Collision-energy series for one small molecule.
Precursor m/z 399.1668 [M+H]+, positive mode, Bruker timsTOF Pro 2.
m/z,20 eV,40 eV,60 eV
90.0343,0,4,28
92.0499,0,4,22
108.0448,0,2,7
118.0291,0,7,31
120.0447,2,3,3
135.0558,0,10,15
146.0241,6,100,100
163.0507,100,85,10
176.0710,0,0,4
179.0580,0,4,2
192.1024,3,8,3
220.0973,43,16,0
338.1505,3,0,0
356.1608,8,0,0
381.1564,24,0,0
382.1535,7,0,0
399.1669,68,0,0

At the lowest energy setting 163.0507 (C8H7N2O2+) is the base peak; at the highest, 146.0241 (C8H4NO2+) is.
Fragments	381.1564 C20H21N4O4+; 220.0973 C12H14NO3+; 163.0507 C8H7N2O2+; 146.0241 C8H4NO2+; 135.0558 C7H7N2O+; 118.0291 C7H4NO+; 92.0499 C6H6N+; 90.0343 C6H4N+
Formula	C20H22N4O5
Smiles	COc1cc(OC)cc(N2CCC(NC(=O)c3cccc(NC(N)=O)c3)C2=O)c1
